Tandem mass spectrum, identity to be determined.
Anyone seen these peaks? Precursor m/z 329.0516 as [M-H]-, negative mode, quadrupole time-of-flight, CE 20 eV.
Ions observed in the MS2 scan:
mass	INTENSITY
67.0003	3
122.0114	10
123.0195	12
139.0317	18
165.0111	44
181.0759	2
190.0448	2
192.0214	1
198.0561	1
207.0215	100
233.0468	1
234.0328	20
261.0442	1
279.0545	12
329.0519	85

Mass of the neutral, [M-H]- basis: 329.0516 + 1.0073 = 330.0589 Da
Mass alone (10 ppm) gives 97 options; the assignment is C14H13ClF2N2O3, error +1.8 ppm, RDBE 8.
Fragment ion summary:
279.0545 C13H12ClN2O3-, loss of CF2
234.0328 C12H9ClNO2-, loss of C2H3F2NO
165.0111 C9H6ClO-, loss of C5H6F2N2O2
139.0317 C6H4FN2O-, loss of C8H8ClFO2
123.0195 C5H3N2O2-, loss of C9H9ClF2O
122.0114 C5H2N2O2-, loss of C9H10ClF2O
Final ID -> Cc1cccc(CC(=O)Nc2c(OC(F)F)noc2C)c1Cl | C14H13ClF2N2O3
